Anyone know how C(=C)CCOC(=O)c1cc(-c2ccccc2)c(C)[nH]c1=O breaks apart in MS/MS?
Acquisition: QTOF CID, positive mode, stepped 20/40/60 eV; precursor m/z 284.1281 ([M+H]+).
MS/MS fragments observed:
         m/e    Rel. Int.   assignment
    115.0542            8
    127.0543            5
    128.0622           15
    129.0700           35
    156.0813            5     C11H10N+
    157.0652            4
    184.0760            3    C12H10NO+
    212.0712          100   C13H10NO2+
CCS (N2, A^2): 166.9
